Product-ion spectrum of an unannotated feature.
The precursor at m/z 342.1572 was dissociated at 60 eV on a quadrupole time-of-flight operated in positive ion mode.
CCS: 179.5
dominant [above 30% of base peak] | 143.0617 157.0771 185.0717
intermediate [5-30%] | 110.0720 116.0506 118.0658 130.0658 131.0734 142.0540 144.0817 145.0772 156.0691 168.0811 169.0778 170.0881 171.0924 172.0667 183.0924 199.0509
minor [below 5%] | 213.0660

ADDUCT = [M+H]+
FORMULA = C17H19N5O3
GROUPS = ester, amide, methoxy, benzene ring, indole
SMILES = COC(=O)c1c(NC(=O)CCCn2cncn2)c2ccccc2n1C
